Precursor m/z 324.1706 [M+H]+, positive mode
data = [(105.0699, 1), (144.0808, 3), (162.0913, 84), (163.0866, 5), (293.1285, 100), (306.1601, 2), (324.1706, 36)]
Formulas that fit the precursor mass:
C19H21N3O2 (-0.2 ppm), C10H23FN7O2P (-0.5 ppm), C14H21F4N3O (+3.9 ppm); 14 CHNOPSFCl formulas within 5 ppm
State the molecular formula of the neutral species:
C19H21N3O2
MS2 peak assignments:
293.1285 C18H17N2O2+; 163.0866 C9H11N2O+; 162.0913 C10H12NO+; 144.0808 C10H10N+
Unsaturation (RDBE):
11
Enter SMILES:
CNCCc1ccccc1C(=O)Nc1ccc2c(c1)CCC(=O)N2
MS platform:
Orbitrap ID-X
Collision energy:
NCE 20%
